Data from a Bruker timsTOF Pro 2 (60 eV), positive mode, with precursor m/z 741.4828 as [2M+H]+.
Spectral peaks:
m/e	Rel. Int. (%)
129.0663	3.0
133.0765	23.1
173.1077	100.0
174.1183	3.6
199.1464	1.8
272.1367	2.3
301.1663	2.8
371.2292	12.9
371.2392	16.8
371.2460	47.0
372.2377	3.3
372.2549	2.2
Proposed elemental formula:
C21H30N4O2
Inferred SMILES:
CCC(CC)N1CC(C(=O)NC(C)(C)c2nc3ccccc3n2C)CC1=O
